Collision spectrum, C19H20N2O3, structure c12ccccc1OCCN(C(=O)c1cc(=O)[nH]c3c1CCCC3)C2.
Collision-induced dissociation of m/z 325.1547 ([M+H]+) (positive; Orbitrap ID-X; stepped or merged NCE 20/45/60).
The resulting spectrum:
{105.0697, 6} = C8H9+ / {120.0807, 19} = C8H10N+ / {132.0806, 6} = C9H10N+ / {148.0756, 23} = C9H10NO+ / {150.0913, 45} = C9H12NO+ /
{176.0707, 29} = C10H10NO2+ / {219.1131, 10} = C12H15N2O2+ / {325.1549, 100} = C19H21N2O3+
